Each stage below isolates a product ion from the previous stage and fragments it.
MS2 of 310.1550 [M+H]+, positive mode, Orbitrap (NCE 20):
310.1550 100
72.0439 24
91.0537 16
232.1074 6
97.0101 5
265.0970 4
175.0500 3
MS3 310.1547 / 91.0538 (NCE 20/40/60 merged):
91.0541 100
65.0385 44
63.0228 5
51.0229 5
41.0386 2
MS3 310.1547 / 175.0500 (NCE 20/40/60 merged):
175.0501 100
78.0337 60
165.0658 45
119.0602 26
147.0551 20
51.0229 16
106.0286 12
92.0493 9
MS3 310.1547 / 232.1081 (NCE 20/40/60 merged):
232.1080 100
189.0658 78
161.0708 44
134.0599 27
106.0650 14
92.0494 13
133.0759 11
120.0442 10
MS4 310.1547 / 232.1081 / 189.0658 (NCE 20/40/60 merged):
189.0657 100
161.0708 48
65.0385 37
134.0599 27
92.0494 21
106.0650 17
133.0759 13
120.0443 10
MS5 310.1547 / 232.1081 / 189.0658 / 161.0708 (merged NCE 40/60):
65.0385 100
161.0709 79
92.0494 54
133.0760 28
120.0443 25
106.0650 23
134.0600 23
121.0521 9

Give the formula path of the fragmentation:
C18H20N3O2+, minus C11H13N3O2 gives C7H7+
C18H20N3O2+, minus C9H13N gives C9H7N2O2+
C18H20N3O2+, minus C6H6 gives C12H14N3O2+, minus C2H5N gives C10H9N2O2+, minus CO gives C9H9N2O+
Molecular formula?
C18H19N3O2
Top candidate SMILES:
Cc1nc2c(O)cc(C(=O)N(C)C)cc2n1Cc1ccccc1
